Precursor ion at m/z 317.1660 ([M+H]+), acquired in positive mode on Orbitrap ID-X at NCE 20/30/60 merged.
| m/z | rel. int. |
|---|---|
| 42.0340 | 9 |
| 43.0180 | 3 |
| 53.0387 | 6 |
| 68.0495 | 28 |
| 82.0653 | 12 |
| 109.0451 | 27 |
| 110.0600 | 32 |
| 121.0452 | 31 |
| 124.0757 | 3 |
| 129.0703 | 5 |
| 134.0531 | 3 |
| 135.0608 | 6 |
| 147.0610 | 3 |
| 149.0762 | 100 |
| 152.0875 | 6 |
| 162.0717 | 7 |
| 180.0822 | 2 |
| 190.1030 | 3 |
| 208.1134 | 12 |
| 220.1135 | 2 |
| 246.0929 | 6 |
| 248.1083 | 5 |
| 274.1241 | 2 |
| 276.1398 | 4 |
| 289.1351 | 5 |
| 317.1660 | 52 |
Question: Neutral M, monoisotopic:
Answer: 316.1587
Question: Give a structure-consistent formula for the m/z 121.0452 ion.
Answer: C8H6F+
Question: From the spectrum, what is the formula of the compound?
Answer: C18H21FN2O2
Question: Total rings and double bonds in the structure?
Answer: 9
Question: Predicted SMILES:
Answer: Cc1noc(C)c1CN(C)C(=O)C1(c2cccc(F)c2)CCC1
